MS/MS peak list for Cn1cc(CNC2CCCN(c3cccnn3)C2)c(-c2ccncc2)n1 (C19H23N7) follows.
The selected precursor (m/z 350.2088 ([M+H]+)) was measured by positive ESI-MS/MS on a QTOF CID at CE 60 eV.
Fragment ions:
strong (>30%): 104.049 117.058 131.061 [C8H7N2+] 145.076 [C9H9N2+] 157.064 [C9H7N3+] 171.080 [C10H9N3+] 172.088 [C10H10N3+]
medium (5-30%): 91.055 105.045 [C6H5N2+] 118.065 128.050 129.057 142.053 [C9H6N2+] 143.061 [C9H7N2+] 143.073 144.068 [C9H8N2+] 155.061 [C10H7N2+] 156.056 [C9H6N3+] 156.069 [C10H8N2+] 170.072 [C10H8N3+]
